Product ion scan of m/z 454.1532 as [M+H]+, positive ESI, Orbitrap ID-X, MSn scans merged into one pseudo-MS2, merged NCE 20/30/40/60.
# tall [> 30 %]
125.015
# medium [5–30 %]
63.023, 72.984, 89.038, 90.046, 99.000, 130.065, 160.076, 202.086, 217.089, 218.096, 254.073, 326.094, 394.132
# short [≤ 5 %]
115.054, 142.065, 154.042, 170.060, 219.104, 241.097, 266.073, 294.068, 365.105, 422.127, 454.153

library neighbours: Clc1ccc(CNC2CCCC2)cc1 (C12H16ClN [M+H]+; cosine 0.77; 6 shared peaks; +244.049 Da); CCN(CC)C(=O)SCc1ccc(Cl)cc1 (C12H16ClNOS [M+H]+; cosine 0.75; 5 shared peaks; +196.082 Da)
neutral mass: 453.1455
candidate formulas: C24H24ClN3O4 (+0.9 ppm), C15H25F5N3O5P (+1.6 ppm), C14H22ClF6N7O (-4.3 ppm), C16H21FN9O4P (+4.7 ppm); 116 CHNOPSFCl formulas within 5 ppm
formula: C24H24ClN3O4
diagnostic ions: 130.065 = indolylmethyl (quinolinium); 125.015 = chlorobenzyl
rdbe: 14
class: Hybrid peptides
smiles: COC(=O)C(Cc1c[nH]c2ccccc12)NC(=O)C1CC(=O)N(Cc2ccc(Cl)cc2)C1
